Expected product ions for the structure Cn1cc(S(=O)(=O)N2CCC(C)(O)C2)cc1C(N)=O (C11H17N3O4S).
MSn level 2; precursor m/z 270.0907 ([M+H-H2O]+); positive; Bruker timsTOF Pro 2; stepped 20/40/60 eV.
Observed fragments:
78.0339 (171), 80.0496 (21), 82.0654 (70), 94.0294 (28), 96.0449 (27), 123.0551 (56), 139.0506 (701), 187.0178 (999), 189.0131 (57), 270.0910 (68)
Ion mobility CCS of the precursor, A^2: 159.7
